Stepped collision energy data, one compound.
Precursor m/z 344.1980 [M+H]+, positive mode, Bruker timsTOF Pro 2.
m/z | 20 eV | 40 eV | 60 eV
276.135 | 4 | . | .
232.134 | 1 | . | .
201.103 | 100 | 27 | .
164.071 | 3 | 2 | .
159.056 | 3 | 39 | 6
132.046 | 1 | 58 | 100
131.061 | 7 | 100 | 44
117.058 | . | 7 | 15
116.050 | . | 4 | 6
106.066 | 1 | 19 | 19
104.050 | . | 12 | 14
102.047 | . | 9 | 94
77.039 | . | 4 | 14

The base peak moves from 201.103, C12H13N2O+, at the lowest energy to 132.046, C8H6NO+, at the highest.
Formula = C19H25N3O3
Name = 2-(cyclopentyloxy)-N-[phenyl(5-propyl-1,2,4-oxadiazol-3-yl)methyl]acetamide
Smiles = c1(C(NC(=O)COC2CCCC2)c2noc(CCC)n2)ccccc1
